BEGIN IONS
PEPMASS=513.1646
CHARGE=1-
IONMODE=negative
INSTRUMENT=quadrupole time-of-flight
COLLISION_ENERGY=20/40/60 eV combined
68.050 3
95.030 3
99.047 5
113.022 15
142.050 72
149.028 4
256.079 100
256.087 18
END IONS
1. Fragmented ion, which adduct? [2M-H]-
2. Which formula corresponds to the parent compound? C12H13F2NO3
3. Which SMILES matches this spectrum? CC(C)C(NC(=O)c1c(F)cccc1F)C(=O)O
